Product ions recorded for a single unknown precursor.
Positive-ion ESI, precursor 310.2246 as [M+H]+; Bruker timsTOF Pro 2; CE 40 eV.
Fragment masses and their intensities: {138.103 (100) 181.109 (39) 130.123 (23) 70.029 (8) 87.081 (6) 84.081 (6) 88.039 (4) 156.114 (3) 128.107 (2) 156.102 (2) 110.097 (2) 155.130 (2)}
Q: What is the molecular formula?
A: C15H27N5O2
Q: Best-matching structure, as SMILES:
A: CCC1(C)CN(C(=O)NCc2n[nH]c(C(C)(C)C)n2)CCO1
